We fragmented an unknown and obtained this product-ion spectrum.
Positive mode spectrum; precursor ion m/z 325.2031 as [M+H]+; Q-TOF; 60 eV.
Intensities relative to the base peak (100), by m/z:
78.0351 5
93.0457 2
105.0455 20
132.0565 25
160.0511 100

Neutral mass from [M+H]+: 325.2031 - 1.0073 = 324.1958 Da.
24 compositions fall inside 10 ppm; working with C19H24N4O (+2.5 ppm; RDBE 10).
Fragments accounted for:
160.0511 C8H6N3O+, loss of C11H19N
132.0565 C7H6N3+, loss of C12H19NO
78.0351 C5H4N+, loss of C14H21N3O
The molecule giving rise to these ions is n12ccc(C)nc1c(C(=O)N(CC1CC3C=CC1C3)C(C)C)cn2 (C19H24N4O).
Note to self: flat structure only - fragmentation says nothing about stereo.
